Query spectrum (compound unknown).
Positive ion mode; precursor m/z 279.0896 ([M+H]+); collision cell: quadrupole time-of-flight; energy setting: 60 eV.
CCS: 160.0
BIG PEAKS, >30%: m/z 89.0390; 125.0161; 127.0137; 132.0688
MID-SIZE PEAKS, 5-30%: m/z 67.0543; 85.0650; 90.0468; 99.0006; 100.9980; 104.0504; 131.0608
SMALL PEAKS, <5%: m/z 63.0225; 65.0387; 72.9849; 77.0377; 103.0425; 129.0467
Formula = C14H15ClN2O2
Smiles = CC1CCC(c2nc(Cc3ccc(Cl)cc3)no2)O1
